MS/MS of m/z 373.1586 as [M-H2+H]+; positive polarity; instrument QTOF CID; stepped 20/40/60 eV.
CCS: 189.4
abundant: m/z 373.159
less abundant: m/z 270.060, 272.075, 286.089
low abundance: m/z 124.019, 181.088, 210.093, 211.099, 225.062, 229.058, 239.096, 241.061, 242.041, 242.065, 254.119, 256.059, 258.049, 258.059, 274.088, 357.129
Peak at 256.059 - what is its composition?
C15H12O2S+
Best-fit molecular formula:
C20H26N2O3S
Candidate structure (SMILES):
CCCNC(=O)CN1CCc2cc(OC)c(OC)cc2C1c1cccs1
Give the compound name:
2-[6,7-dimethoxy-1-(thiophen-2-yl)-1,2,3,4-tetrahydroisoquinolin-2-yl]-N-propylacetamide
